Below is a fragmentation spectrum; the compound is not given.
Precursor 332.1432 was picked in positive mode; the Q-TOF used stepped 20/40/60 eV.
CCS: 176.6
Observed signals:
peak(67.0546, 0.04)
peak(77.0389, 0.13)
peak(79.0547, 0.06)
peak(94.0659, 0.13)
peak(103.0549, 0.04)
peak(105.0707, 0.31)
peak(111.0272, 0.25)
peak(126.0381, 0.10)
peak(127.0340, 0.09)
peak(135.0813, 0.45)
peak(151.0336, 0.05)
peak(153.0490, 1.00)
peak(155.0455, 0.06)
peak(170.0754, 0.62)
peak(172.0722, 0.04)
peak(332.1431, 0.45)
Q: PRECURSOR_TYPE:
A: [M+H]+
Q: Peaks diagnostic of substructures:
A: 77.0389 = phenyl
Q: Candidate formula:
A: C17H21N3O2S
Q: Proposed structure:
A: COc1ccc(C)cc1CC(=O)NC1CCc2nc(N)sc2C1
